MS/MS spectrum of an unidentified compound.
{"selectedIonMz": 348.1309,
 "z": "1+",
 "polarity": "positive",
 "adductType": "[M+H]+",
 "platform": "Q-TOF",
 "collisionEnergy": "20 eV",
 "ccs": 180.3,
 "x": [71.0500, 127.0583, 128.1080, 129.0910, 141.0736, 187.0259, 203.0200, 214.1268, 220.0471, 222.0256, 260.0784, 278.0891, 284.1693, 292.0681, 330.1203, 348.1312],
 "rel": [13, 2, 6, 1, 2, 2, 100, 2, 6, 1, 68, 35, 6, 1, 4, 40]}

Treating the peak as [M+H]+ leaves a neutral of 348.1309 - 1.0073 = 347.1236 Da.
My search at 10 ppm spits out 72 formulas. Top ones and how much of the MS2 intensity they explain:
C15H25NO4S2 +3.2 ppm, 91%
C11H21F3N3O4P +4.2 ppm, 87%
C10H18ClN9O3 +4.4 ppm, 87%
Fragment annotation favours C15H25NO4S2, with a +3.2 ppm error and RDBE of 4.
Here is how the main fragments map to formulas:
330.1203 C15H24NO3S2+, loss of water (H2O)
278.0891 C11H20NO3S2+, loss of C4H6O
260.0784 C11H18NO2S2+, loss of C4H8O2
220.0471 C8H14NO2S2+, loss of C7H12O2
203.0200 C8H11O2S2+, loss of C7H15NO2
128.1080 C7H14NO+, loss of C8H12O3S2
71.0500 C4H7O+, loss of C11H19NO3S2
Bond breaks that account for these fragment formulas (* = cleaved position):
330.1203 *CCC(C*)OCC(C)NS(=O)(=O)c1ccc(C(C)(C)C)s1
278.0891 *OCC(C)NS(=O)(=O)c1ccc(C(C)(C)C)s1
260.0784 *CC(C)NS(=O)(=O)c1ccc(C(C)(C)C)s1
220.0471 *NS(=O)(=O)c1ccc(C(C)(C)C)s1
Spectrum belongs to 5-tert-butyl-N-[1-(oxolan-3-yloxy)propan-2-yl]thiophene-2-sulfonamide (C15H25NO4S2); structure given as CC(COC1CCOC1)NS(=O)(=O)c1ccc(C(C)(C)C)s1.
